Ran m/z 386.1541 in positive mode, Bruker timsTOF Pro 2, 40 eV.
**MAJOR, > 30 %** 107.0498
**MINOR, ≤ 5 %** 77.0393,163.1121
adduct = [M+H]+
formula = C20H23N3O3S
diagnostic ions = 107.0498 = hydroxybenzyl, 77.0393 = phenyl
smiles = CC(C)COc1ccc(CNc2ncnc3ccc(S(C)(=O)=O)cc23)cc1
